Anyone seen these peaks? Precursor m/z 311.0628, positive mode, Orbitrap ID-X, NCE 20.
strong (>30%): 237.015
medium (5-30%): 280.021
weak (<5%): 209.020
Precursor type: [M+H]+
Formulas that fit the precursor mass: C12H14N4O2S2 (-0.9 ppm), C20H10N2S (-3.1 ppm), C11H18O6S2 (+3.4 ppm); 43 CHNOPSFCl formulas within 5 ppm
Write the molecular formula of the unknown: C12H14N4O2S2
Best-matching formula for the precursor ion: C12H15N4O2S2+
Elucidated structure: CNC(=O)NC(=O)CSc1ncnc2sc(C)c(C)c12
What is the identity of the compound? N-{[(5,6-dimethylthieno[2,3-d]pyrimidin-4-yl)sulfanyl]acetyl}-N'-methylurea
